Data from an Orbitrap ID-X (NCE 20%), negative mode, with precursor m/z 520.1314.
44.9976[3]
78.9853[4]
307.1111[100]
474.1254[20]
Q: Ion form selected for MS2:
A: [M+HCOO]-
Q: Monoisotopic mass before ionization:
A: 475.1333
Q: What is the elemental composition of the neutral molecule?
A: C23H26ClN3O4S
Q: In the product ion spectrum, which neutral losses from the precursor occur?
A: CH2O2 (formic acid from the adduct) to 474.1254
Q: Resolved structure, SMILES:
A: CCN(CC)C(=O)Cn1cc(S(=O)(=O)CC(=O)NCc2ccccc2Cl)c2ccccc21
